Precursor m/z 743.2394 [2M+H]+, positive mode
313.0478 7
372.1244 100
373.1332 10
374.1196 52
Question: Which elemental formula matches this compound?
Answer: C18H18ClN5O2
Question: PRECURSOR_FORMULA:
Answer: C36H37Cl2N10O4+
Question: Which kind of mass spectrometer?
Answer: Bruker timsTOF Pro 2
Question: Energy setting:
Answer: 20 eV
Question: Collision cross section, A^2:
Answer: 212.1
